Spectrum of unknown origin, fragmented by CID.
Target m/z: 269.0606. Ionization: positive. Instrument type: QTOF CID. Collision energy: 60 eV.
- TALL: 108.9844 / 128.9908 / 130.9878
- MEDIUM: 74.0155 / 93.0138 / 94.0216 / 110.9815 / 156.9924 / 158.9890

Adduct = [M+H]+
Precursor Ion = C11H11ClFN4O+
Fragments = 128.9908 C6H3ClF+; 108.9844 C6H2Cl+; 94.0216 C6H3F+; 93.0138 C6H2F+
Formula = C11H10ClFN4O
Groups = amide; benzene ring; aryl fluoride; aryl chloride
Smiles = c1(C(=O)Nc2nc(C)nn2C)ccc(F)c(Cl)c1
